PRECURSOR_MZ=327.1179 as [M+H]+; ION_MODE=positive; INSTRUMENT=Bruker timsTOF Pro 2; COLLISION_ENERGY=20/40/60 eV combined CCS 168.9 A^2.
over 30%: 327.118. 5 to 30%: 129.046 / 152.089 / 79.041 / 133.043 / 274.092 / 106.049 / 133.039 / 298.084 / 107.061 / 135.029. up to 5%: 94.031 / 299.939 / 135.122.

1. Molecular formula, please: C13H13F3N6O
2. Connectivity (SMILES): N(CCC#N)(CCC(F)(F)F)C(=O)c1cnc2c(c1)nnn2C
